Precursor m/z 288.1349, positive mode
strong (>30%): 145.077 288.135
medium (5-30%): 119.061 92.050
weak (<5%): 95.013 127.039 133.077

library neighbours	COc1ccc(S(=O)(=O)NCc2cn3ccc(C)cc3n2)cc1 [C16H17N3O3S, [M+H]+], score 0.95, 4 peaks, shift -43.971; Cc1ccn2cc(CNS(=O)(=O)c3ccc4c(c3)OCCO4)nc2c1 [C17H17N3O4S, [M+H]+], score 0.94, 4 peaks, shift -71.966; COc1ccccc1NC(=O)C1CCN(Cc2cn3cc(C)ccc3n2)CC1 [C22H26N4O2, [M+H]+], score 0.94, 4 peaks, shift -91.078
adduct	[M+H]+
formula	C15H17N3O3
smiles	c1(CNC(=O)C2(C(=O)OC)CC2)cn2cccc(C)c2n1
instrument	Bruker timsTOF Pro 2
collision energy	stepped 20/40/60 eV
ccs	166.9
